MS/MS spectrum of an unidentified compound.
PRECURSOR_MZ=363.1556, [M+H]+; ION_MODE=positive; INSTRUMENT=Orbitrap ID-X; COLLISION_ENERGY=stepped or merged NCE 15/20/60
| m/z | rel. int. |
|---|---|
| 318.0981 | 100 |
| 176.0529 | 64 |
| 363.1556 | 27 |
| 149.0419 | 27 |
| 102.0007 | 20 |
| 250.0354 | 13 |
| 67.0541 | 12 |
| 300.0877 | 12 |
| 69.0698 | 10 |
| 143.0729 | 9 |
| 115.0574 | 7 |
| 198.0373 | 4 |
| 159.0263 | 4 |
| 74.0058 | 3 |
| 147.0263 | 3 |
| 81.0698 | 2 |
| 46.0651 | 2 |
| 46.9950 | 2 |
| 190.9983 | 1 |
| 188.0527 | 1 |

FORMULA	C19H26N2OS2
SMILES	CN(C)C(CNC(=O)CSC1CCCC1)c1csc2ccccc12
NAME	N-[2-(1-benzothiophen-3-yl)-2-(dimethylamino)ethyl]-2-(cyclopentylsulfanyl)acetamide
